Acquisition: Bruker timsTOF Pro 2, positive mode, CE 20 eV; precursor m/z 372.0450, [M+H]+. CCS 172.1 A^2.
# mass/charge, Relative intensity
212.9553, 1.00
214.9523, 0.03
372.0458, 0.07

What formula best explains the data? C15H18BrNO5
Interpreted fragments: 212.9553 C8H6BrO2+
Which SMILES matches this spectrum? O=C(O)CC1(NCc2cc3c(cc2Br)OCO3)CCOCC1
Name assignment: 2-(4-{[(6-bromo-1,3-dioxaindan-5-yl)methyl]amino}oxan-4-yl)acetic acid
